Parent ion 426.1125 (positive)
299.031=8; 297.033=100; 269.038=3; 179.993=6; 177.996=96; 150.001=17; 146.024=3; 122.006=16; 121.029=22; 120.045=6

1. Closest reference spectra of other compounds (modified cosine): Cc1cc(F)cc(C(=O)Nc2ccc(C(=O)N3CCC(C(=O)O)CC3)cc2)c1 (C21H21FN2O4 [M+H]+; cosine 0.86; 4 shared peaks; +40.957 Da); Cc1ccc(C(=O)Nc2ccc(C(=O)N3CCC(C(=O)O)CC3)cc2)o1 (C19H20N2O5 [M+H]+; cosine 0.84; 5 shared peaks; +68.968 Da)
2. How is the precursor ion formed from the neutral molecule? [M+H]+
3. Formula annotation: C21H19N3O5S
4. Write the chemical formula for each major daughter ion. 297.033 C15H9N2O3S+, 177.996 C8H4NO2S+, 121.029 C7H5O2+
5. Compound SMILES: O=C(Nc1ccc(C(=O)N2CCC(C(=O)O)CC2)cc1)c1ncoc1-c1cccs1
6. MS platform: Bruker timsTOF Pro 2
7. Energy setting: 40 eV
8. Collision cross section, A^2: 210.5
